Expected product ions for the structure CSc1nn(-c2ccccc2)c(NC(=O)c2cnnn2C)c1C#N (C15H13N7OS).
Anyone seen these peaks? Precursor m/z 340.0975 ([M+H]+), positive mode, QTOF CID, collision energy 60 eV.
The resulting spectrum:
77.0393 100
82.0289 29
84.0549 13
102.0348 19
103.0427 18
119.0352 13
128.0494 12
129.0462 20
131.0598 14
141.0448 20
142.0523 29
154.0411 21
155.0478 16
156.0566 12
167.0476 20
182.0350 25
182.0581 28
183.0662 13
195.0669 13
209.0824 27
CCS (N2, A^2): 179.9
